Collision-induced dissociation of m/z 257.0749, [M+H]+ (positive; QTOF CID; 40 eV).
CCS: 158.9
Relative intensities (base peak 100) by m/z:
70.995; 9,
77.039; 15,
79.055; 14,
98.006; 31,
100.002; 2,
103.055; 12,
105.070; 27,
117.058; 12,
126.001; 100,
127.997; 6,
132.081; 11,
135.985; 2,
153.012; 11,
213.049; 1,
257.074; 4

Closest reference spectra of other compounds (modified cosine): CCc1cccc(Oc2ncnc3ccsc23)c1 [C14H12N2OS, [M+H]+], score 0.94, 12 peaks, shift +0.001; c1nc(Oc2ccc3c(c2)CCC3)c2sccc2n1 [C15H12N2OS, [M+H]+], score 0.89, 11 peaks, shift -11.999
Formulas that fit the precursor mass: C14H12N2OS (+2.3 ppm), C8H15Cl2FN4 (+7.2 ppm), C9H12F4N2S (+7.4 ppm), C6H8F4N6O (-7.6 ppm); 27 CHNOPSFCl formulas within 10 ppm
Which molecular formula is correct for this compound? C14H12N2OS
Diagnostic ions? 77.039 = phenyl
Structure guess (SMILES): Cc1ccc(C)c(Oc2ncnc3ccsc23)c1
